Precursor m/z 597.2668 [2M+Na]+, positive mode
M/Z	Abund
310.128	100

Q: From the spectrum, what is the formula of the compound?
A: C14H17N5O2
Q: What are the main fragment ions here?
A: 310.128 C14H17N5NaO2+
Q: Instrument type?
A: Bruker timsTOF Pro 2
Q: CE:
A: stepped 20/40/60 eV
Q: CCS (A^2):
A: 236.6
